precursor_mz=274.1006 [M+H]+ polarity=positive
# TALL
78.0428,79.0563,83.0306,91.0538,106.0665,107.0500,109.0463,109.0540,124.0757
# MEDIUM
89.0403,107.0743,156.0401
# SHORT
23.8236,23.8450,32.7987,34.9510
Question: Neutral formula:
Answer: C11H13F2N3O3
Question: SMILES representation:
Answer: Cc1c(NC(=O)CNC(N)=O)cccc1OC(F)F
Question: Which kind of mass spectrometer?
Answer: Bruker timsTOF Pro 2
Question: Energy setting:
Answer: 60 eV
Question: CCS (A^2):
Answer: 222.1
